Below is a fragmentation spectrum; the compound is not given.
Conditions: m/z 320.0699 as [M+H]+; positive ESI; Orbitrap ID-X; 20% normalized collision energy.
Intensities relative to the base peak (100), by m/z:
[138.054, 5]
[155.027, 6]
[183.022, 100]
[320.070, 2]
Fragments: 183.022 C7H7N2O2S+, 155.027 C6H7N2OS+, 138.054 C7H8NO2+
Formula: C14H13N3O4S
Smiles: Cc1cc(=O)nc(SCC(=O)Nc2ccc3c(c2)OCO3)[nH]1
Name: N-(1,3-benzodioxol-5-yl)-2-[(4-hydroxy-6-methyl-2-pyrimidinyl)sulfanyl]acetamide
